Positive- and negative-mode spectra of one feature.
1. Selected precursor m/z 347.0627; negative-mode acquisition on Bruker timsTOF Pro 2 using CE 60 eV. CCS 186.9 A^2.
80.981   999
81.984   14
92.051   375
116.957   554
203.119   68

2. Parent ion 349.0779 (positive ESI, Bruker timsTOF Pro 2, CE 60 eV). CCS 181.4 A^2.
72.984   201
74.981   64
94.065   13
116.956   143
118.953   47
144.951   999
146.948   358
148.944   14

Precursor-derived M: 348.0700 from 347.0627 as [M-H]-; 348.0706 from 349.0779 as [M+H]+.
Formula: C17H17ClN2O2S
Fragments: from the [M-H]- precursor, 203.119 C12H15N2O-, 116.957 C4H2ClS-, 92.051 C6H6N-, 80.981 C4HS-
Smiles: O=C(Nc1ccccc1)C1CCN(C(=O)c2ccc(Cl)s2)CC1
